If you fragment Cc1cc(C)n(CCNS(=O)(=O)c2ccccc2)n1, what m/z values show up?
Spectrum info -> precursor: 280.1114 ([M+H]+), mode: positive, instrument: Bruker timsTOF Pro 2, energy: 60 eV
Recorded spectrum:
| m/z | rel. int. | ion |
|---|---|---|
| 77.039 | 999 | C6H5+ |
| 82.066 | 23 |  |
| 97.077 | 123 | C5H9N2+ |
| 109.077 | 234 | C6H9N2+ |
Collision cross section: 158.9
